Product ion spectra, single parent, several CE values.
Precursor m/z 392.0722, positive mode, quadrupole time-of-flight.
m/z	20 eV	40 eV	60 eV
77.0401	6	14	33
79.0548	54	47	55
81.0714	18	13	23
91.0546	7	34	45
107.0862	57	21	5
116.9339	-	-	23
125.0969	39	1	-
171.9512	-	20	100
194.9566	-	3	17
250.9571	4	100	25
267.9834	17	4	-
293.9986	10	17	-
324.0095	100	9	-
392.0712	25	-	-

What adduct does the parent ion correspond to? [M+H]+
Write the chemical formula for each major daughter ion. 324.0095 C11H11BrN5O2+, 293.9986 C10H9BrN5O+, 267.9834 C8H7BrN5O+, 250.9571 C8H4BrN4O+, 125.0969 C8H13O+, 107.0862 C8H11+, 91.0546 C7H7+, 81.0714 C6H9+
What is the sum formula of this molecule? C16H18BrN5O2
What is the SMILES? O=C(NC1CCOC(C2CC2)C1)c1ccc(-n2cc(Br)cn2)nn1
